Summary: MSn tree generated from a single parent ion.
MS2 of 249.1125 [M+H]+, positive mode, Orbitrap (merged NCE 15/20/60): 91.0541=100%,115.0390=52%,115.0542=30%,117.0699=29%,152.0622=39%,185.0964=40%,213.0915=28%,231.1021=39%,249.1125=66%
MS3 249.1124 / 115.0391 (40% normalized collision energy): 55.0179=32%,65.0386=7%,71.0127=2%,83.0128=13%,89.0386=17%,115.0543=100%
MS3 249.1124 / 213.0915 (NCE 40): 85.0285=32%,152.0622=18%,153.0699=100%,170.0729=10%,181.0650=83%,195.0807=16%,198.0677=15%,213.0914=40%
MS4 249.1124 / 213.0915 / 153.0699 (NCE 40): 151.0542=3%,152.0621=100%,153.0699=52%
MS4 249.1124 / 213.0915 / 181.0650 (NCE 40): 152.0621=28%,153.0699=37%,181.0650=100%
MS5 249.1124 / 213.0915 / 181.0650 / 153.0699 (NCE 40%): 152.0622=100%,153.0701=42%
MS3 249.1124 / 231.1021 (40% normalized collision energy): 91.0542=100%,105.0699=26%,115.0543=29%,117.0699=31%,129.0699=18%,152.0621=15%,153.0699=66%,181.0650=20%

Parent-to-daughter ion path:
C14H17O4+, minus C9H10O gives C5H7O3+
C14H17O4+, minus H4O2 gives C14H13O2+, minus C2H4O2 gives C12H9+
C14H17O4+, minus H4O2 gives C14H13O2+, minus CH4O gives C13H9O+, minus CO gives C12H9+
C14H17O4+, minus H2O gives C14H15O3+
{"formula": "C14H16O4", "np_class": "Shikimates and Phenylpropanoids / Styrylpyrones", "name": "(+)-Dihydrokawain-5-ol", "smiles": "COC1=CC(=O)OC(CCc2ccccc2)C1O"}
